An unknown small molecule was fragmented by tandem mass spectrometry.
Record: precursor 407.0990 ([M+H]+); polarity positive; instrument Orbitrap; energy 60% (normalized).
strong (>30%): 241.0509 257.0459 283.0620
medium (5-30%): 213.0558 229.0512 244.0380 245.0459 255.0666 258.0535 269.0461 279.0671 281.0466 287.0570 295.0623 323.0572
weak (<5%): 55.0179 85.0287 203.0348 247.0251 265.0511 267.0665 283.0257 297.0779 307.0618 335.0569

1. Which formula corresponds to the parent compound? C19H18O10
2. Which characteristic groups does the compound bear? phenol, alcohol, benzene ring
3. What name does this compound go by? Neolancerin
4. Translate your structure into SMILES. O=c1c2cc(O)ccc2oc2cc(O)c(C3OC(CO)C(O)C(O)C3O)c(O)c12
5. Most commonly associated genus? Hypericum
